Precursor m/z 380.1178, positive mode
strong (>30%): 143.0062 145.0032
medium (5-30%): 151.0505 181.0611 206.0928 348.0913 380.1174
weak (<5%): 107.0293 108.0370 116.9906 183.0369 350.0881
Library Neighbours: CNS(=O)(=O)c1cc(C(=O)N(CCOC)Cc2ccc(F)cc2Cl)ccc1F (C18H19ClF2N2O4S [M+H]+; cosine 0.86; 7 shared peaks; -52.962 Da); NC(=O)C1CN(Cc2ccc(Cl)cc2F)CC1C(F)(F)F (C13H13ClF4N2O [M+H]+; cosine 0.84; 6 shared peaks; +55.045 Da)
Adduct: [M+H]+
Formula: C18H19ClFN3O3
Fragments: 348.0913 C17H16ClFN3O2+, 206.0928 C10H12N3O2+, 181.0611 C8H9N2O3+, 151.0505 C7H7N2O2+, 143.0062 C7H5ClF+
Smiles: Clc1cccc(F)c1CN(C(=O)c1ccc(=O)n(CCOC)n1)C1CC1
Instrument: Bruker timsTOF Pro 2
Collision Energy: stepped 20/40/60 eV
Ccs: 184.6
